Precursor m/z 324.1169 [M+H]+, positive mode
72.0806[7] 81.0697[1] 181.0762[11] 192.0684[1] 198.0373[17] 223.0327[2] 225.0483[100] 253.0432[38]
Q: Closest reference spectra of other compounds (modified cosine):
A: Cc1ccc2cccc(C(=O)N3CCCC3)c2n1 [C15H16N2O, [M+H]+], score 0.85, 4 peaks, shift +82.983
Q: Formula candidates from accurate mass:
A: C18H17N3OS (+1.2 ppm), C10H13N9O4 (+1.8 ppm), C10H21N5O3S2 (+3.2 ppm), C11H21ClF3NO4 (-4.6 ppm); 28 CHNOPSFCl formulas within 5 ppm
Q: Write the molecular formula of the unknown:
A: C18H17N3OS
Q: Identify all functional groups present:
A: amide, benzene ring, pyridine, pyrrolidine, thiophene
Q: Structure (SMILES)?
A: Nc1c(C(=O)N2CCCC2)sc2nc(-c3ccccc3)ccc12
Q: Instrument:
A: Orbitrap ID-X
Q: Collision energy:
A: 60% (normalized)
